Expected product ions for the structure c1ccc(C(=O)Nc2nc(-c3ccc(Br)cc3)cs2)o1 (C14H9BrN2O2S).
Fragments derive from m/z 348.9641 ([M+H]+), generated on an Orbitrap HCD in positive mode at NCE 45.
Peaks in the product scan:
S, >30%: m/z 95.0127
M, 5-30%: m/z 159.0138 330.9540
W, <5%: m/z 175.0088 177.0245 202.0199 255.9432 280.9386 348.9644
